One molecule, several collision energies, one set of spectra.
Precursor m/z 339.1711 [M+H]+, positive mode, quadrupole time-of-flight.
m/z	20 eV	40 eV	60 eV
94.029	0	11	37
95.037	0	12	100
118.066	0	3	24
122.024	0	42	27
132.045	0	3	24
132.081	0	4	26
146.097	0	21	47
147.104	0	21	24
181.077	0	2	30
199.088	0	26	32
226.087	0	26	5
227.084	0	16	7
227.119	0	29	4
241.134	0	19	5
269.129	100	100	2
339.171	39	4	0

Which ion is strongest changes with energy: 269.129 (C16H17N2O2+) at the low end, 95.037 (C5H5NO+) at the high end.
1. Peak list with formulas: 269.129 C16H17N2O2+, 241.134 C15H17N2O+, 227.119 C14H15N2O+, 226.087 C14H12NO2+, 199.088 C12H11N2O+, 181.077 C12H9N2+, 147.104 C10H13N+, 146.097 C10H12N+
2. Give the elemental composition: C20H22N2O3
3. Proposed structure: CC1Cc2ccccc2N(C(=O)c2ccnc(OC3CCOC3)c2)C1
